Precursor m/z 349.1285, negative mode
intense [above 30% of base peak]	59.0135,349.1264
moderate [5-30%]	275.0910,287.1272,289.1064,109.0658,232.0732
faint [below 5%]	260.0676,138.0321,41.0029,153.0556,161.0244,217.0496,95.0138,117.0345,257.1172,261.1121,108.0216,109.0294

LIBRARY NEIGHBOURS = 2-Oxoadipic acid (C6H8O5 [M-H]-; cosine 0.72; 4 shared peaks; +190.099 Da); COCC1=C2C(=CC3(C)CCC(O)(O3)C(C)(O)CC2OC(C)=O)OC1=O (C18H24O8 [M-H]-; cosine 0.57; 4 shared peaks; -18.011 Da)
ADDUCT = [M-H]-
FORMULA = C18H22O7
CLASS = Benzopyrans / 1-benzopyrans
SMILES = COc1cc(OC)c2c(=O)cc(CC(O)CCCCC(=O)O)oc2c1
INSTRUMENT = Orbitrap ID-X, MSn scans merged into one pseudo-MS2
COLLISION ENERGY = stepped or merged NCE 20/30/40/60
